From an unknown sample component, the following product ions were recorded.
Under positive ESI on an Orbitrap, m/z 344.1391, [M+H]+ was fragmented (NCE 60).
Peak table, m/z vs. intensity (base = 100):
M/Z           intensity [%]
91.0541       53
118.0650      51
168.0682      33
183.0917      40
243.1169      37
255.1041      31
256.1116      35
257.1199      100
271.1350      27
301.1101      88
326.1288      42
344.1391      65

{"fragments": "326.1288 C21H16N3O+, 91.0541 C7H7+", "formula": "C21H17N3O2", "rdbe": "15", "smiles": "Cc1ccc(-c2cc(C(=O)O)c3c(-c4ccc(C)cc4)[nH]nc3n2)cc1"}
